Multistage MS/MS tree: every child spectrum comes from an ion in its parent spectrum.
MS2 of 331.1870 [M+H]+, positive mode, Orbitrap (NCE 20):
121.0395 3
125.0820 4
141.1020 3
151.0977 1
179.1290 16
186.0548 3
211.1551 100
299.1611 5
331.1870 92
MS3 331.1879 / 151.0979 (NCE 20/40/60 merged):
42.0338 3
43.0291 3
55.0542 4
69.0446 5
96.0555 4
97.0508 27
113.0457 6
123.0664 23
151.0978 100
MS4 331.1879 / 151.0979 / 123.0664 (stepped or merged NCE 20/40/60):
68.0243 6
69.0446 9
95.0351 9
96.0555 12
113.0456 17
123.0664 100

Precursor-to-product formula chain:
C16H23N6O2+, minus C9H12N2O2 gives C7H11N4+, minus C2H4 gives C5H7N4+
1. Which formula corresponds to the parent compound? C16H22N6O2
2. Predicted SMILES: CCn1c(C(=O)Nc2ccccn2)nnc1N1CCC(OC)CC1
